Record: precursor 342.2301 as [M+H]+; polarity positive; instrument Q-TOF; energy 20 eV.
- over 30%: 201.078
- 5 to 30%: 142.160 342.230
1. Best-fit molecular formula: C19H27N5O
2. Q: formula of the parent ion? C19H28N5O+
3. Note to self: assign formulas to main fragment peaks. 201.078 C10H9N4O+; 142.160 C9H20N+
4. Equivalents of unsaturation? 9
5. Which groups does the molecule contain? urea; pyridine; pyrazole
6. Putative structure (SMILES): CC(C)C1CCCN(C(=O)Nc2ccnn2Cc2ccccn2)CC1
